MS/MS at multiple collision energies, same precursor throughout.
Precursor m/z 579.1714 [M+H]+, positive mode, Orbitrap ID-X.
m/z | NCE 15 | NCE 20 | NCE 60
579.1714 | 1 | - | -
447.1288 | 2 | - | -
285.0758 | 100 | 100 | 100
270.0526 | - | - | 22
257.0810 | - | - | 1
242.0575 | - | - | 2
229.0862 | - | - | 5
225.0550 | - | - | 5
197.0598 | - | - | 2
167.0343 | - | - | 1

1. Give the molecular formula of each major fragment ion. 285.0758 C16H13O5+; 270.0526 C15H10O5+
2. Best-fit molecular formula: C27H30O14
3. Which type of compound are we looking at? Phenylpropanoids and polyketides / Isoflavonoids
4. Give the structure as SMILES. COc1cc2c(=O)c(-c3ccc(O)cc3)coc2cc1OC1OC(COC2OCC(O)C(O)C2O)C(O)C(O)C1O
5. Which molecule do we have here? 6''-O-xylosyl-glycitin
